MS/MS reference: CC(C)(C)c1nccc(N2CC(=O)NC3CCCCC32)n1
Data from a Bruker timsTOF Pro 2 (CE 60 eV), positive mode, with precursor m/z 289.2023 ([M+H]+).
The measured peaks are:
strong (>30%): 134.0720 [C7H8N3+] 148.0878 [C8H10N3+] 149.0955 164.1189 [C9H14N3+] 273.1715 [C15H21N4O+]
medium (5-30%): 81.0460 [C4H5N2+] 136.0893 [C7H10N3+] 259.1562 [C14H19N4O+]
